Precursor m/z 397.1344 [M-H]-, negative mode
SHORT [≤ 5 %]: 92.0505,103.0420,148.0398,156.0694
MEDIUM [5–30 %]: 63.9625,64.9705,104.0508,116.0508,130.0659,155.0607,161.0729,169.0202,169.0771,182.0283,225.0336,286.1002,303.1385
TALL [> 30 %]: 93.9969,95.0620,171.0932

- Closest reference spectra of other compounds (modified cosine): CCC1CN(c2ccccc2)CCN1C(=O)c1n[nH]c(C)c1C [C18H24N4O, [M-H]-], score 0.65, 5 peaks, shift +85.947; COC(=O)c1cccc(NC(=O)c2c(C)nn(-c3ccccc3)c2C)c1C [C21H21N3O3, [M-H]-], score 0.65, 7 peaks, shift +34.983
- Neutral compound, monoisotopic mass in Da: 398.1413
- what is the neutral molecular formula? C20H22N4O3S
- What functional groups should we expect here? amide, sulfonamide, benzene ring, pyrazole
- Identify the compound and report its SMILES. CNS(=O)(=O)c1cc(NC(=O)c2c(C)nn(-c3ccccc3)c2C)ccc1C
- Instrument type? Bruker timsTOF Pro 2
- Collision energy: 60 eV
- CCS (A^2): 203.0
